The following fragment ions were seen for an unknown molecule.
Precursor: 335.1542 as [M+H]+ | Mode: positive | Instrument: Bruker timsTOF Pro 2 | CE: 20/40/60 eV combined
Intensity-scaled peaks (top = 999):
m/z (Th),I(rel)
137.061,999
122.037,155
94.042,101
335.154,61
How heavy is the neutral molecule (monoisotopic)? 334.1463
Molecular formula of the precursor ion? C16H23N4O2S+
Top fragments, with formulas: 137.061 C8H9O2+
The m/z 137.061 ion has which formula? C8H9O2+
Loss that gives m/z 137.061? C8H14N4S
Molecular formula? C16H22N4O2S
RDBE: 8
Functional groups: phenol; methoxy; secondary amine; aniline nitrogen; benzene ring; piperidine
Q: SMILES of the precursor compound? COc1ccc(CNC2CCN(c3nnc(C)s3)CC2)cc1O
Identify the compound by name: 2-methoxy-5-({[1-(5-methyl-1,3,4-thiadiazol-2-yl)piperidin-4-yl]amino}methyl)phenol
